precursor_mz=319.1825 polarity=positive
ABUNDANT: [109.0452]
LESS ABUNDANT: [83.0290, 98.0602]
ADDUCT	[M+H]+
CANDIDATE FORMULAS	C15H24F2N2O3 (-0.9 ppm), C18H23FN2O2 (+2.7 ppm), C13H26N4O3S (+8.4 ppm), C16H31O2PS (-9.5 ppm); 26 CHNOPSFCl formulas within 10 ppm
FORMULA	C18H23FN2O2
FRAGMENTS	109.0452 C7H6F+, 98.0602 C5H8NO+
GROUPS	amide, lactam, benzene ring, aryl fluoride
SMILES	N1(C)C(=O)CCC1C(=O)NC(c1ccc(F)cc1)C1CCCC1
INSTRUMENT	Bruker timsTOF Pro 2
COLLISION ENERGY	60 eV
CCS	183.3
